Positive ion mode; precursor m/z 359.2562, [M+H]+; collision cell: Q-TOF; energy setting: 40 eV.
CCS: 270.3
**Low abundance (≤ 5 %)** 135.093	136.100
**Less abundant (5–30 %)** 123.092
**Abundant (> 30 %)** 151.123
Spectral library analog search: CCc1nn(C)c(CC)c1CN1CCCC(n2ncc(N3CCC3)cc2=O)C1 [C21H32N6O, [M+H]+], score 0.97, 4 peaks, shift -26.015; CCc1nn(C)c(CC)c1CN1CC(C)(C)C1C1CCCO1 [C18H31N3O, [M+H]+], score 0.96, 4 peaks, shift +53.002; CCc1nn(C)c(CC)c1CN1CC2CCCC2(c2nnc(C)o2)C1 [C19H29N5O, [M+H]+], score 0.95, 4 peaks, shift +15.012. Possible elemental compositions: C16H31FN6O2 (-0.9 ppm), C19H30N6O (+2.3 ppm), C18H34N2O5 (+6.0 ppm); 18 CHNOPSFCl formulas within 10 ppm. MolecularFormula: C19H30N6O. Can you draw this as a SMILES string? CCc1nn(C)c(CC)c1CN1CC(OC)CC1c1nnc2n1CCC2.
